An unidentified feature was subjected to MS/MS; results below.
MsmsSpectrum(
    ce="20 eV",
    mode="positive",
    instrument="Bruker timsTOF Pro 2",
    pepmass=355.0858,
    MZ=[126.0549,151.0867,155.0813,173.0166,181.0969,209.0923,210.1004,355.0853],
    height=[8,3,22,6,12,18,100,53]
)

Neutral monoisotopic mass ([M+H]+): 355.0858 - 1.0073 = 354.0785 Da
Mass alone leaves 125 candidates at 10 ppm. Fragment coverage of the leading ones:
C17H14N4O3S -0.4 ppm, 100%
C11H13F3N4O6 -0.6 ppm, 100%
C16H16ClFN2O4 +0.7 ppm, 100%
C10H14N10OS2 -2.3 ppm, 100%
C14H12F2N4O5 +2.7 ppm, 100%
Coverage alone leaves C16H16ClFN2O4 and C17H14N4O3S tied. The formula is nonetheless C16H16ClFN2O4 (+0.7 ppm, RDBE 9).
Interpretation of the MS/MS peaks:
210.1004 C10H14N2O3+, loss of C6H3ClFO
209.0923 C10H13N2O3+, loss of C6H4ClFO
181.0969 C9H13N2O2+, loss of C7H4ClFO2
155.0813 C7H11N2O2+, loss of C9H6ClFO2
126.0549 C6H8NO2+, loss of C10H9ClFNO2
Here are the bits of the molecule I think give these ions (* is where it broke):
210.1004 *C(C)C(=O)N1CC(c2cc(CO)on2)C1
209.0923 *C(C)C(=O)N1CC(c2cc(CO)on2)C1
181.0969 *c1cc(C2CN(C(=O)C(*)C)C2)no1
155.0813 *N1CC(c2cc(CO)on2)C1
Compound: CC(Oc1ccc(F)cc1Cl)C(=O)N1CC(c2cc(CO)on2)C1; Formula: C16H16ClFN2O4
